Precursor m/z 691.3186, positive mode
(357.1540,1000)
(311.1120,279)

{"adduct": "[2M+Na]+", "formula": "C16H22N4O4", "precursor_ion": "C32H44N8NaO8+", "fragments": "311.1120 C14H16N4NaO3+", "smiles": "CCOC(=O)c1c(C)nn2c(=O)cc(CN3CCOCC3C)[nH]c12", "instrument": "Bruker timsTOF Pro 2", "collision_energy": "40 eV", "ccs": "284.7"}
